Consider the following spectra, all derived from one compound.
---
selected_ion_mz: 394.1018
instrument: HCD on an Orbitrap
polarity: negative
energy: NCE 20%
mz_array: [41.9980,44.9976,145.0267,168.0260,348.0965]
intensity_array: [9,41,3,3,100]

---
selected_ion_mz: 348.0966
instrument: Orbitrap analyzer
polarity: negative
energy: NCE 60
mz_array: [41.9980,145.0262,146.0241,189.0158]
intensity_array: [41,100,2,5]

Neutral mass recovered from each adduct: 349.1036 from 394.1018 as [M+HCOO]-; 349.1039 from 348.0966 as [M-H]-.
- Molecular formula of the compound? C17H14F3N3O2
- Top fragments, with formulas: from the [M+HCOO]- precursor, 348.0965 C17H13F3N3O2-, 145.0267 C7H4F3-, 41.9980 CNO-
- Which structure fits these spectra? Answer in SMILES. Cn1nccc1-c1ccc(CNC(=O)c2ccccc2C(F)(F)F)o1
